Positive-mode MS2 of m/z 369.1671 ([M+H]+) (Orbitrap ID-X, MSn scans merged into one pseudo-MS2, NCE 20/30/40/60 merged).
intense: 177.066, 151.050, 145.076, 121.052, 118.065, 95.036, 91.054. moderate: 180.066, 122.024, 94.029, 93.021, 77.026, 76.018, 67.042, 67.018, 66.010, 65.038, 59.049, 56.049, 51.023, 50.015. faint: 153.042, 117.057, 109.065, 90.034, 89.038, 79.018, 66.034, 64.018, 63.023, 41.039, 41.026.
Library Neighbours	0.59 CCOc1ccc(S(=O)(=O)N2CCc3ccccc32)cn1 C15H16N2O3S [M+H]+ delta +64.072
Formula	C18H20N6O3
Fragments	177.066 C9H9N2O2+, 95.036 C5H5NO+, 91.054 C7H7+
Rdbe	12
Groups	amide; methoxy; benzene ring; pyridine
Smiles	COCCOc1cc(C(=O)NCc2nnnn2-c2ccc(C)cc2)ccn1
